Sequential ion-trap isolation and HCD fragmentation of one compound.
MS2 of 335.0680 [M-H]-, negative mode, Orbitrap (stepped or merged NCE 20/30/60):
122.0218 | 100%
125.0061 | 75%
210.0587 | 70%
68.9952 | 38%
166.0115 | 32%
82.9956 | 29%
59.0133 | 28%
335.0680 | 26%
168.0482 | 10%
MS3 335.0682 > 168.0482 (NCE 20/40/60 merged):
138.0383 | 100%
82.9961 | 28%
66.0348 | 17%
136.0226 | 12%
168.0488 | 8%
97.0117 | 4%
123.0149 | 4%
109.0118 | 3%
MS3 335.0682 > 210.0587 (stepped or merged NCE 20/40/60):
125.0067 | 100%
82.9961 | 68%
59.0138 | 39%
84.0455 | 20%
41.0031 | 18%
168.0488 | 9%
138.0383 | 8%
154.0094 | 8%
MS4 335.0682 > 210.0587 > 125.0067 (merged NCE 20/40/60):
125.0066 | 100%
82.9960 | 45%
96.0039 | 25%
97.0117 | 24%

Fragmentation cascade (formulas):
C13H14F3N2O3S- -(C3H2F3NO)-> C10H12NO2S- -(C4H7NO)-> C6H5OS-
Formula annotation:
C13H15F3N2O3S
SMILES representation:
O=C(CC(=O)N1CCOC(c2cccs2)C1)NCC(F)(F)F
